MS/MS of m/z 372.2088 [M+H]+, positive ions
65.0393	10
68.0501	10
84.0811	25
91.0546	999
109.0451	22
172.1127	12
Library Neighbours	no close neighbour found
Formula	C21H26FN3O2
Fragments	91.0546 C7H7+
Rdbe	10
Smiles	CN(CC1(O)CCN(Cc2ccccc2)C1)C(=O)NCc1cccc(F)c1
Instrument	Bruker timsTOF Pro 2
Collision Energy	60 eV
Ccs	184.8
